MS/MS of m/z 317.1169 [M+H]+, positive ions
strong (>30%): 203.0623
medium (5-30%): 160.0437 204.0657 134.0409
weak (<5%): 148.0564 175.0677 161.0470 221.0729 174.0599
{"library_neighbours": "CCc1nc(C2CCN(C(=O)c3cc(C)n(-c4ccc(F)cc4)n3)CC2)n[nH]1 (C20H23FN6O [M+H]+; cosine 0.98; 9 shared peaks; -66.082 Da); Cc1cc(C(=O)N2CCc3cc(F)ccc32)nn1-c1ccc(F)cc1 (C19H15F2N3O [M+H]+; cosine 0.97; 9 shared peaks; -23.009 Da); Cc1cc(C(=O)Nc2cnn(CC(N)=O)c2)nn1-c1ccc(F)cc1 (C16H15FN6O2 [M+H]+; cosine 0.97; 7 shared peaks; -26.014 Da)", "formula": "C14H13FN6O2", "precursor_ion": "C14H14FN6O2+", "groups": "amide, methoxy, benzene ring, pyrazole, aryl fluoride", "smiles": "COc1nc(NC(=O)c2cc(C)n(-c3ccc(F)cc3)n2)n[nH]1", "instrument": "Bruker timsTOF Pro 2", "collision_energy": "40 eV"}
